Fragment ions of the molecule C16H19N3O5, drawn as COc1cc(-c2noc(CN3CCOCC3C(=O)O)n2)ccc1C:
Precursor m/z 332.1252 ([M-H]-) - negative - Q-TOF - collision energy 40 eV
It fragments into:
	111.057(3%)
	116.053(3%)
	129.066(5%)
	131.038(10%)
	132.046(91%)
	141.066(10%)
	187.051(100%)
	188.060(16%)
	201.065(7%)
	201.069(3%)
	202.075(58%)
	215.081(4%)
CCS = 190.2
